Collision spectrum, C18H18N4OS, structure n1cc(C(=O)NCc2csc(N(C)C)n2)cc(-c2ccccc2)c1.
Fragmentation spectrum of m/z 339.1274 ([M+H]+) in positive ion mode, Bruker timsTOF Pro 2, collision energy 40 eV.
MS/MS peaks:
97.077, 16 | 114.038, 4 | 127.055, 2 | 141.049, 100 | 154.066, 15 | 182.061, 5
